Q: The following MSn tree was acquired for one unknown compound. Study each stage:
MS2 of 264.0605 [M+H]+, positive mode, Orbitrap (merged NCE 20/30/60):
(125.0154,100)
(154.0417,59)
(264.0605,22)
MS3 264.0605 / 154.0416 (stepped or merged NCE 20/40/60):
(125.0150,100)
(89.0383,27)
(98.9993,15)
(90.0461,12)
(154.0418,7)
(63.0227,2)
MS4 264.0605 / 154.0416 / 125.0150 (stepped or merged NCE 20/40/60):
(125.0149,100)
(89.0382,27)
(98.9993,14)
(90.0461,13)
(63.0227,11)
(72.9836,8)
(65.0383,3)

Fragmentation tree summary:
C14H15ClNS+, minus C6H6S gives C8H9ClN+, minus CH3N gives C7H6Cl+
Formula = C14H14ClNS
Smiles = Clc1ccccc1CN1CCc2sccc2C1
Name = ticlopidine
